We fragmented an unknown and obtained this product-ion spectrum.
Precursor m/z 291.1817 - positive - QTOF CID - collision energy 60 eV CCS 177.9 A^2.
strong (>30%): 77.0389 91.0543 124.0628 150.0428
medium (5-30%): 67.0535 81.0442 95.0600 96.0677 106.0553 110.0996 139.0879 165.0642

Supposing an [M+H]+ ion, M works out to 291.1817 - 1.0073 = 290.1744 Da.
10 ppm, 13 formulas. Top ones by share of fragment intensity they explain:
C15H22N4O2 +0.5 ppm, 90%
C8H22N10S -1.9 ppm, 90%
C11H18N10 +9.8 ppm, 79%
C15H22N4O2 and C8H22N10S explain the fragments about equally well. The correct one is C15H22N4O2 (+0.5 ppm, RDBE 7).
Peak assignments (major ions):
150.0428 C7H6N2O2+, loss of C8H17N2
124.0628 C6H8N2O+, loss of C9H15N2O
96.0677 C5H8N2+, loss of C10H15N2O2
95.0600 C5H7N2+, loss of C10H16N2O2
91.0543 C7H7+, loss of C8H16N4O2
77.0389 C6H5+, loss of C9H18N4O2
67.0535 C5H7+, loss of C10H16N4O2
The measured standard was 3-{8-azabicyclo[3.2.1]octan-3-yl}-1-(2-methoxy-5-methylpyridin-3-yl)urea (C15H22N4O2), SMILES COc1ncc(C)cc1NC(=O)NC1CC2CCC(C1)N2.
